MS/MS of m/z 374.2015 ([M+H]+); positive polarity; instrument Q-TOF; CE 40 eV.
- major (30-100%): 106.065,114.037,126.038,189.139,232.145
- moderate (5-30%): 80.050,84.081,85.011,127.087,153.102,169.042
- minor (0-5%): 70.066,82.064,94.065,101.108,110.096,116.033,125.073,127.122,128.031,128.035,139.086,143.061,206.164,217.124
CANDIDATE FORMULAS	C11H29ClFN9S (+0.8 ppm), C19H27N5OS (+1.6 ppm), C15H32FNO6S (+2.1 ppm), C21H25F2N3O (-6.3 ppm); 51 CHNOPSFCl formulas within 10 ppm
FORMULA	C19H27N5OS
FRAGMENTS	232.145 C13H18N3O+; 189.139 C12H17N2+; 126.038 C6H8NS+; 114.037 C5H8NS+; 106.065 C7H8N+
SMILES	Cc1nc(C)c(CNC(=O)NC2CCN(C(C)c3ccncc3)CC2)s1
